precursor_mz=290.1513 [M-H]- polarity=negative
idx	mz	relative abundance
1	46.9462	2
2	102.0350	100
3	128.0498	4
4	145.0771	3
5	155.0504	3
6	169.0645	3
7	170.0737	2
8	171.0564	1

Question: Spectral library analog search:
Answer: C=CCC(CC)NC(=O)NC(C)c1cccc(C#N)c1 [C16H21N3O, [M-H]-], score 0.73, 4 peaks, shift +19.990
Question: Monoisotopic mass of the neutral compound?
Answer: 291.1583
Question: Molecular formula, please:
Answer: C15H21N3O3
Question: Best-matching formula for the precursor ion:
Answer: C15H20N3O3-
Question: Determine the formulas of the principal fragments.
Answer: 128.0498 C9H6N-, 102.0350 C7H4N-
Question: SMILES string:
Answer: COCC(C)(O)CNC(=O)NC(C)c1cccc(C#N)c1
Question: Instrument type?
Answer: Bruker timsTOF Pro 2
Question: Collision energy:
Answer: 40 eV
Question: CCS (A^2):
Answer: 173.7
